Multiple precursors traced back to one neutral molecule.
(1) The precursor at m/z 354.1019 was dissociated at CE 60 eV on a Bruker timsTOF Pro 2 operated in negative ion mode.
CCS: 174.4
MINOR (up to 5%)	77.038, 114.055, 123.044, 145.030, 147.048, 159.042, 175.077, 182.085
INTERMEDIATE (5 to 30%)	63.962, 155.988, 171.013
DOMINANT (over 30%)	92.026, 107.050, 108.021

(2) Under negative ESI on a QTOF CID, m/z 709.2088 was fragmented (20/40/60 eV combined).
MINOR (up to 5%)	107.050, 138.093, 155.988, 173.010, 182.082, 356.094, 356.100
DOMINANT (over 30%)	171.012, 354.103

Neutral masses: 355.1092 from 354.1019 as [M-H]-; 355.1080 from 709.2088 as [2M-H]-.
Formula	C16H21NO6S
Fragments	from the [2M-H]- precursor, 354.103 C16H20NO6S-, 171.012 C7H7O3S-, 155.988 C6H4O3S-, 138.093 C8H12NO-, 107.050 C7H7O-
Smiles	O=C(O)C1CCCN1C(=O)C(C)CS(=O)(=O)c1ccc(OC)cc1
